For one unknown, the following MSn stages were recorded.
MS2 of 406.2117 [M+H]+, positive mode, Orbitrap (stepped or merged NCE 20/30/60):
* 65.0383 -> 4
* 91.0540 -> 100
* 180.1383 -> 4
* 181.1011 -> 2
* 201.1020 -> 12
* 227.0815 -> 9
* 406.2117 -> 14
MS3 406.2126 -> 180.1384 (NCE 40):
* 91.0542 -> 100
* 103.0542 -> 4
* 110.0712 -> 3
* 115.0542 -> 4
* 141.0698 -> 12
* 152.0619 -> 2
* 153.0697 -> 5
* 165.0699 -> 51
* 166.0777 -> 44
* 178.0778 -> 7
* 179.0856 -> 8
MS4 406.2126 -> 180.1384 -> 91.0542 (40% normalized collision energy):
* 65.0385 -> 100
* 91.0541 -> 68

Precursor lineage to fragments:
C24H28N3O3+ -(C13H10N2O2)-> C11H18NO+ -(C4H11NO)-> C7H7+
1. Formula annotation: C24H27N3O3
2. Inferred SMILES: CC(C)(COCc1ccccc1)NC(=O)Nc1ccc(=O)n(Cc2ccccc2)c1
